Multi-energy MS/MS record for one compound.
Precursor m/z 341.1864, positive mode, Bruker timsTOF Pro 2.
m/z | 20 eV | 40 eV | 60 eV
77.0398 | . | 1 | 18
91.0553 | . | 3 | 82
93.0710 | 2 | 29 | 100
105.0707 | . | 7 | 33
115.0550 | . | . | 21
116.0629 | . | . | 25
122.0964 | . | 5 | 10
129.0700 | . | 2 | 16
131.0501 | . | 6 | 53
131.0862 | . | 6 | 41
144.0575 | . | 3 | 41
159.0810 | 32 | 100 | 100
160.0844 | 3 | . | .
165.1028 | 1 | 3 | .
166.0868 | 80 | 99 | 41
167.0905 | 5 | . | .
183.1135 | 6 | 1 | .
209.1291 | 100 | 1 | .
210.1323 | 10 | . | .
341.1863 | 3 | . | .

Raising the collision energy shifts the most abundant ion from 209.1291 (C11H17N2O2+) to 159.0810 (C11H11O+).
{"adduct": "[M+H]+", "formula": "C20H24N2O3", "smiles": "C12C(O)C3CC(CN1C(=O)NC(C)c1oc4ccccc4c1C)C2C3", "name": "2-hydroxy-N-[(1R)-1-(3-methyl-1-benzofuran-2-yl)ethyl]-4-azatricyclo[4.2.1.0,3,7]nonane-4-carboxamide"}
